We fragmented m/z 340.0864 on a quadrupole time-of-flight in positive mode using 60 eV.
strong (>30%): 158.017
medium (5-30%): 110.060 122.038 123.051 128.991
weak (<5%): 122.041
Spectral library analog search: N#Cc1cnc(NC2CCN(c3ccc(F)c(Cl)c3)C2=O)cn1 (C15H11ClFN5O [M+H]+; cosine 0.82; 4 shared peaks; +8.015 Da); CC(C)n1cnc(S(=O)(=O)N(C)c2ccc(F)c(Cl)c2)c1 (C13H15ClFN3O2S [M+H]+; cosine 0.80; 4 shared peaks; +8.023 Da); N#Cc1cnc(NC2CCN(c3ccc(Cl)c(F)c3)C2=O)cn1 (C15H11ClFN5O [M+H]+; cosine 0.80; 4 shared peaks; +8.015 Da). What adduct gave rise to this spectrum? [M+H]+. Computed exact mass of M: 339.0786. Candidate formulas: C15H15ClFN3O3 (+1.6 ppm), C12H22Cl2F3NS (-3.2 ppm), C15H18Cl2F3N (+6.7 ppm), C11H19FN3O4PS (-7.9 ppm), C10H11FN9O2P (+10.0 ppm); 90 CHNOPSFCl formulas within 10 ppm. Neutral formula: C15H15ClFN3O3. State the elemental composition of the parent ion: C15H16ClFN3O3+. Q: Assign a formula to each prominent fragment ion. 158.017 C7H6ClFN+; 128.991 C6H3ClF+; 110.060 C6H8NO+. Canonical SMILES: NC(=O)C1(NC(=O)C2CC(=O)N(c3ccc(Cl)c(F)c3)C2)CC1.
